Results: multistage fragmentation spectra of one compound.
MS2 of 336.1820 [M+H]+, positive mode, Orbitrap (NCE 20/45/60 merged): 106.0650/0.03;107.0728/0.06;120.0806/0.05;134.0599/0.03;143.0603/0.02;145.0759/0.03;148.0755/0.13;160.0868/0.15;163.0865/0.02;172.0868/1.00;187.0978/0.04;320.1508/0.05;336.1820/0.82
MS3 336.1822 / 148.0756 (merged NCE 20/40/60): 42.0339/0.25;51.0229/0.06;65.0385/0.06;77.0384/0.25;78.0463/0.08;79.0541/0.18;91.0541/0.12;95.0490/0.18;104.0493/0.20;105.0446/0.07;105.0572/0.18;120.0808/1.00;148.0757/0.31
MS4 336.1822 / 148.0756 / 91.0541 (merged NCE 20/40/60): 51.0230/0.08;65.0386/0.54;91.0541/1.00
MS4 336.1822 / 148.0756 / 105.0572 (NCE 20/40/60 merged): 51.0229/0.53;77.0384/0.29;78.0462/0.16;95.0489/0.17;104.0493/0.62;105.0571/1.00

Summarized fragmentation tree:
C19H22N5O+, minus C10H12N4 gives C9H10NO+, minus C2H3NO gives C7H7+
C19H22N5O+, minus C10H12N4 gives C9H10NO+, minus C2H3O gives C7H7N+
{"formula": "C19H21N5O", "smiles": "c1ccc(C(=O)NCc2cc(-c3cccnc3)nn2C)cc1N(C)C"}
